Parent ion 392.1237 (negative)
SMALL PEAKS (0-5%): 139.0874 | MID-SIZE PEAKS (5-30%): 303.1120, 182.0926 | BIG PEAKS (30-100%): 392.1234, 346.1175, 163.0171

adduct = [M+HCOO]-
neutral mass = 347.1257
formula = C15H17F4N3O2
neutral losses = CH2O2 (formic acid from the adduct) to 346.1175
smiles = NC(=O)NCC1CCCCN1C(=O)c1ccc(F)c(C(F)(F)F)c1
instrument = Bruker timsTOF Pro 2
collision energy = 20 eV
ccs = 183.4
